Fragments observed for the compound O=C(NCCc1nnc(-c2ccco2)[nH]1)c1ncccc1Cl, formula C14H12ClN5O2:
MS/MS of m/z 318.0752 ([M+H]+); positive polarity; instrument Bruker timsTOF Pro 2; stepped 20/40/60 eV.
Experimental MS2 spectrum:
Abundant, over 30%:
111.9956 [C5H3ClN+] / 162.0668 [C8H8N3O+] / 318.0757 [C14H13ClN5O2+]
Less abundant, 5 to 30%:
81.0457 [C4H5N2+] / 134.0719 [C7H8N3+] / 300.0653 [C14H11ClN5O+]
Low abundance, up to 5%:
76.0191 [C5H2N+] / 94.0296 / 133.0640 / 139.9905 [C6H3ClNO+] / 151.0760
